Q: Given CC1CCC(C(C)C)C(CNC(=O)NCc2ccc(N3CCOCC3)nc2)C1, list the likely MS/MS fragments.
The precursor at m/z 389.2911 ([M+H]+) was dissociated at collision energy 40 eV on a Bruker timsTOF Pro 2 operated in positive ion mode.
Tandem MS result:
peakList = [(165.103,12,"C9H13N2O+"),(176.082,19,"C9H10N3O+"),(177.103,73,"C10H13N2O+"),(194.129,4,"C10H16N3O+"),(220.109,100,"C11H14N3O2+"),(389.291,25,"C22H37N4O2+")]
